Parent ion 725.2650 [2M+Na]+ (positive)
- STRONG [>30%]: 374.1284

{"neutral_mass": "351.1383", "formula": "C20H18FN3O2", "instrument": "Bruker timsTOF Pro 2", "collision_energy": "stepped 20/40/60 eV", "ccs": "268.0"}
